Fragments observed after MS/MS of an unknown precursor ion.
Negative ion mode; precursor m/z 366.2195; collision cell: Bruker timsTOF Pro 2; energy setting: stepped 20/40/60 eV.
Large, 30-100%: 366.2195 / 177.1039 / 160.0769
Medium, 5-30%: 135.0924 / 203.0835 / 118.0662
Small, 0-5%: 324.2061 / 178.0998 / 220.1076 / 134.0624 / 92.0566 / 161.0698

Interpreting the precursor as [M-H]- gives M = 366.2195 + 1.0073, i.e. 367.2268 Da.
Exam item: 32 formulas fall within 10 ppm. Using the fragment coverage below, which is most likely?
C22H29N3O2 +2.2 ppm, 98%
C17H30ClN7 +4.5 ppm, 99%
C15H26FN9O +6.4 ppm, 100%
No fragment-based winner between C22H29N3O2 and C15H26FN9O; C22H29N3O2 is assigned (+2.2 ppm, RDBE 10).
Assign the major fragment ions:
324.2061 C20H26N3O-, loss of ketene (C2H2O)
203.0835 C11H11N2O2-, loss of C11H17N
178.0998 C9H12N3O-, loss of C13H16O
177.1039 C10H13N2O-, loss of C12H15NO
160.0769 C10H10NO-, loss of C12H18N2O
135.0924 C8H11N2-, loss of C14H17NO2
118.0662 C8H8N-, loss of C14H20N2O2
Annotated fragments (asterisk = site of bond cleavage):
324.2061 *Nc1cccc(C(C)NC(=O)NC(C)c2ccc(C(C)C)cc2)c1
203.0835 *C(=O)NC(C)c1cccc(NC(C)=O)c1
178.0998 *NC(=O)NC(C)c1cccc(N*)c1
177.1039 *NC(C)c1cccc(NC(C)=O)c1
Result: N-(3-{1-[({1-[4-(propan-2-yl)phenyl]ethyl}carbamoyl)amino]ethyl}phenyl)acetamide | C22H29N3O2 | CC(=O)Nc1cccc(C(C)NC(=O)NC(C)c2ccc(C(C)C)cc2)c1
